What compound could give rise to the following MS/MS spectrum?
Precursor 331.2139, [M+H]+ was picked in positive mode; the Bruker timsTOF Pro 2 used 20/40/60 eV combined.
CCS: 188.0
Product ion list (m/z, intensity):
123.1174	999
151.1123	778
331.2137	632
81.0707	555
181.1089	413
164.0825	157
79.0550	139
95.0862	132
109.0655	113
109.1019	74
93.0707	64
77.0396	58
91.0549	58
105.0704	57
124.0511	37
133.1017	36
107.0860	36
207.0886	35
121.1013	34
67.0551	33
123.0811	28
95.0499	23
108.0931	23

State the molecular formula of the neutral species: C18H26N4O2
Moieties: amide, pyrrolidine
Connectivity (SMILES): CC(C)=CC1C(C(=O)NC2CCN(c3ncc[nH]c3=O)C2)C1(C)C
